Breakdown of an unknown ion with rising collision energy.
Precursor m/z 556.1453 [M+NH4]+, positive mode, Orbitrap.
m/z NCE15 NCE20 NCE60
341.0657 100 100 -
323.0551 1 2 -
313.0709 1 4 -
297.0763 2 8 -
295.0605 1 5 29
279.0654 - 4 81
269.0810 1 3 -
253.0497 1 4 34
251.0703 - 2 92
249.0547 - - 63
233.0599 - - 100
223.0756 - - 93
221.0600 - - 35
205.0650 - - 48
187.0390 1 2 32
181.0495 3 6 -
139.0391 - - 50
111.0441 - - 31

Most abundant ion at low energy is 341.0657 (C18H13O7+); at high energy it is 233.0599 (C16H9O2+).
FORMULA: C27H22O12
CLASS: Phenylpropanoids and polyketides > 2-arylbenzofuran flavonoids
SMILES: c1(C2Oc3c(O)ccc(C=CC(=O)O)c3C2C(=O)OC(Cc2ccc(O)c(O)c2)C(=O)O)ccc(O)c(O)c1
